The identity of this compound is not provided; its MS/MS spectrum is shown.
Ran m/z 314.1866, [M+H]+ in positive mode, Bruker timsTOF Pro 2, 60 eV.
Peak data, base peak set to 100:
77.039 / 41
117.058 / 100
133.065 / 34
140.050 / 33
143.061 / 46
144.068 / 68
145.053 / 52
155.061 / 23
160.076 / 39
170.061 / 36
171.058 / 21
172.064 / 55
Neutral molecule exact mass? 313.1790. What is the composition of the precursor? C18H24N3O2+. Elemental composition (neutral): C18H23N3O2. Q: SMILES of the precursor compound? COc1ccc(-c2n[nH]cc2CN2CCOC(C3CC3)C2)cc1.
